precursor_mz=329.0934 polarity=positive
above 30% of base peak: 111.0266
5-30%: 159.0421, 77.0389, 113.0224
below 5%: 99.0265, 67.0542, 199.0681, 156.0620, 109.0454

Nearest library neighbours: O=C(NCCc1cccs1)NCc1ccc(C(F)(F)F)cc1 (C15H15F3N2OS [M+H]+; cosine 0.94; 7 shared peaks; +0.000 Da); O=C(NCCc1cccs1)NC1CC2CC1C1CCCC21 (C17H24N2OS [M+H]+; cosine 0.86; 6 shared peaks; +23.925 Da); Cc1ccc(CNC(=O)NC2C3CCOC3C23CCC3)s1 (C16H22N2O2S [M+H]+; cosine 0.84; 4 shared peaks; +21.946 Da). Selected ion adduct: [M+H]+. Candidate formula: C15H15F3N2OS. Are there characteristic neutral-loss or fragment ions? 77.0389 = phenyl. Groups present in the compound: urea; benzene ring; thiophene; trifluoromethyl. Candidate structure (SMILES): O=C(NCCc1cccs1)NCc1cccc(C(F)(F)F)c1. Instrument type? Bruker timsTOF Pro 2. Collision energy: 40 eV. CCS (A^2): 167.4.
